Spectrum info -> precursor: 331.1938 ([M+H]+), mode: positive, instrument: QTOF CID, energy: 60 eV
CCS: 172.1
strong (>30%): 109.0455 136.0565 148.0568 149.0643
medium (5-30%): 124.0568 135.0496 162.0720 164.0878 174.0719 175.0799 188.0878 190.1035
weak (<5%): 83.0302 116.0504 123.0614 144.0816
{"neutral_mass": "330.1856", "formula": "C18H23FN4O", "smiles": "COC1CCN(c2ccc(F)cc2CN(C)c2ncccn2)CC1", "name": "N-{[5-fluoro-2-(4-methoxypiperidin-1-yl)phenyl]methyl}-N-methylpyrimidin-2-amine"}
